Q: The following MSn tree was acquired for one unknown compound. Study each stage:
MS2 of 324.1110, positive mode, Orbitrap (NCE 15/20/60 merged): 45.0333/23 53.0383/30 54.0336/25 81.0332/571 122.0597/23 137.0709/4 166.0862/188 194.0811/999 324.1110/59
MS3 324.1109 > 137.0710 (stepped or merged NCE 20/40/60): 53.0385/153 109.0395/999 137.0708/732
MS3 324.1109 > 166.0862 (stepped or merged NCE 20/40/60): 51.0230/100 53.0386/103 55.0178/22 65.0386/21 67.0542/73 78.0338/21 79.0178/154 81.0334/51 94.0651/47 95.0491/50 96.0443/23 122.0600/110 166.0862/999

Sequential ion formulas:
C15H19ClN3O3+ -(C6H7ClN2O)-> C9H12NO2+
{"adduct": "[M+H]+", "formula": "C15H18ClN3O3", "smiles": "C1COCCN1C(=O)c1ccc(Cn2nc(C)c(Cl)c2C)o1"}
